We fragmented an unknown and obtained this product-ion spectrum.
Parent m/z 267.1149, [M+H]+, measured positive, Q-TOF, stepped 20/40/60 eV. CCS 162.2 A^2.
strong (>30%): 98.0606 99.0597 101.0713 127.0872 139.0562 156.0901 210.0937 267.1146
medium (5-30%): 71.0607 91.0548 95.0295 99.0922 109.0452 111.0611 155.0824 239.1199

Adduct [M+H]+ -> M = 267.1149 - 1.0073 = 266.1076 Da
Q: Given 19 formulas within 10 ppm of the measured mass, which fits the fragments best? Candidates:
C10H16F2N2O4 -0.7 ppm, 63%
C13H15FN2O3 +3.6 ppm, 87%
C7H16FN6O2P +7.5 ppm, 87%
Fragment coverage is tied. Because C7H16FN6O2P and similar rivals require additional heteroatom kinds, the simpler C13H15FN2O3 is chosen (+3.6 ppm; RDBE 7).
Annotated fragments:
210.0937 C11H13FNO2+, loss of C2H3NO
156.0901 C7H12N2O2+, loss of C6H4FO
139.0562 C8H8FO+, loss of C5H8N2O2
127.0872 C6H11N2O+, loss of C7H5FO2
101.0713 C4H9N2O+, loss of C9H7FO2
99.0922 C5H11N2+, loss of C8H5FO3
99.0597 C6H8F+, loss of C7H8N2O3
98.0606 C5H8NO+, loss of C8H8FNO2
95.0295 C6H4F+, loss of C7H12N2O3
Annotated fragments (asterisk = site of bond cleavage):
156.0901 *C(C)C(=O)N1CCNC(=O)C1
139.0562 *C(C)Oc1cccc(F)c1
101.0713 *N1CCNC(=O)C1
95.0295 *c1cccc(F)c1
The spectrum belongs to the C13H15FN2O3 compound CC(Oc1cccc(F)c1)C(=O)N1CCNC(=O)C1.
